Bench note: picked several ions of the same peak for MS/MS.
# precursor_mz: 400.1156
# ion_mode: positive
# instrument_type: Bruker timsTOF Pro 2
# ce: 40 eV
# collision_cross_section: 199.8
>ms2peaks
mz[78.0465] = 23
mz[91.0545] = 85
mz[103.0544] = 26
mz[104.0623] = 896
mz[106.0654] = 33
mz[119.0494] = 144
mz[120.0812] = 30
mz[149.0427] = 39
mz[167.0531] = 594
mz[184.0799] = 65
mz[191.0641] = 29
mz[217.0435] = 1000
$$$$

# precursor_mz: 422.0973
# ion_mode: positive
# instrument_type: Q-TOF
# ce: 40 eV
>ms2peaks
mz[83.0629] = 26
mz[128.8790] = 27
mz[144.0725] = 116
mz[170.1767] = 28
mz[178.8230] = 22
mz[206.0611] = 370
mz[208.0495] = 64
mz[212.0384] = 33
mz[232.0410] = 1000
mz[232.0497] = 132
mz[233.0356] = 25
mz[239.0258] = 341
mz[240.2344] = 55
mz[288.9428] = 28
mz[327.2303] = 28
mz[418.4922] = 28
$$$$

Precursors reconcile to 399.1083 from 400.1156 as [M+H]+, 399.1081 from 422.0973 as [M+Na]+.
- What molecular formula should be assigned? C20H21N3O2S2
- Give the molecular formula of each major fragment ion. from the [M+H]+ precursor, 217.0435 C11H9N2OS+, 167.0531 C9H11OS+, 119.0494 C8H7O+, 104.0623 C8H8+, 91.0545 C7H7+
- Structure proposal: Cc1ccccc1-c1cnc(NC(=O)NC(CS(C)=O)c2ccccc2)s1
